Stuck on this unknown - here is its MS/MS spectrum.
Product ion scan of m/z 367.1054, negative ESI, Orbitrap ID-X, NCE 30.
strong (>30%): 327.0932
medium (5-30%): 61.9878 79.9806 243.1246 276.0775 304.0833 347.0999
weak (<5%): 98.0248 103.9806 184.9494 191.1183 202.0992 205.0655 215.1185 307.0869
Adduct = [M-H]-
Formula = C13H19F3N4O3S
Smiles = FC(F)(F)Cn1cc(C(=O)N2CCCC(CS(N)(=O)=O)C2)c(C)n1
